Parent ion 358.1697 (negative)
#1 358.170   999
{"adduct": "[M+Cl]-", "neutral_mass": "323.2009", "candidate_formulas": "C17H26FN3O2 (-1.9 ppm), C10H23F2N9O (+2.9 ppm), C18H30NO2P (-3.5 ppm), C12H29N5O3S (+3.7 ppm), C10H26FN9S (-4.0 ppm); 8 CHNOPSFCl formulas within 5 ppm", "formula": "C17H26FN3O2", "instrument": "Orbitrap ID-X", "collision_energy": "NCE 15"}
